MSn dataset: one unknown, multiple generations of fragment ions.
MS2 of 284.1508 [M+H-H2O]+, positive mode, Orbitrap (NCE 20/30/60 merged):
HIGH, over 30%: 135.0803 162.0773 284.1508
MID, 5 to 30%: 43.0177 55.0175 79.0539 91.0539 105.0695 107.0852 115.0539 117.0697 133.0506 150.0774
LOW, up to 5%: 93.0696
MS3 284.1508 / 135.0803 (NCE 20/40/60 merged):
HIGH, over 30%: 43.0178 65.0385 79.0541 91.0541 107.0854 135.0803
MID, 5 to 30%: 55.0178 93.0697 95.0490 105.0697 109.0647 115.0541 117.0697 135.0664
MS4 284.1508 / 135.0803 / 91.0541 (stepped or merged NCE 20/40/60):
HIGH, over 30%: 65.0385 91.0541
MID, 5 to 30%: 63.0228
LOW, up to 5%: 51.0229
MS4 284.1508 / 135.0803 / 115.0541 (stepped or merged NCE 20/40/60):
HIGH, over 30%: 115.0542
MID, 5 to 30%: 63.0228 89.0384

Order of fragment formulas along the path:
C15H18N5O+, minus C6H7N5 gives C9H11O+, minus C2H4O gives C7H7+
C15H18N5O+, minus C6H7N5 gives C9H11O+, minus H4O gives C9H7+
Predicted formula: C15H19N5O2. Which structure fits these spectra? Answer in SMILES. Cc1cc(C(O)CCNc2ncnc3c2ncn3C)c(C)o1.
